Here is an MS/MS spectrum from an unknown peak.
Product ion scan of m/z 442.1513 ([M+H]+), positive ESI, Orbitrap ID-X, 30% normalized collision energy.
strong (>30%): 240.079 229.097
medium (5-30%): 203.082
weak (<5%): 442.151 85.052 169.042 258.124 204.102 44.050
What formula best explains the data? C23H24ClN3O4
Enter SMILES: C(Oc1cc(C)c(Cl)c(C)c1)C(=O)NCCn1nc(-c2ccc(OC)cc2)ccc1=O
